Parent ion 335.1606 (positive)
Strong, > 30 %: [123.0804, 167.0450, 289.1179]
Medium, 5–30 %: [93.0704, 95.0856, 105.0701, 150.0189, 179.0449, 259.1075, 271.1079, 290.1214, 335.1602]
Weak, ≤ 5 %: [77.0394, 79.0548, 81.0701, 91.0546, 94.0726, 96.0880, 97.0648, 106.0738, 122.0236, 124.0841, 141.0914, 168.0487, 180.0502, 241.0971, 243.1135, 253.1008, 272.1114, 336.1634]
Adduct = [M+H]+
Formula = C17H22N2O5
Precursor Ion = C17H23N2O5+
Neutral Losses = C2H6O (ethanol) to 289.1179
Smiles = CCOC1CC(NC(=O)c2ccc(C(=O)O)cn2)C12CCOCC2
Instrument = Bruker timsTOF Pro 2
Collision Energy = 20 eV
Ccs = 181.4
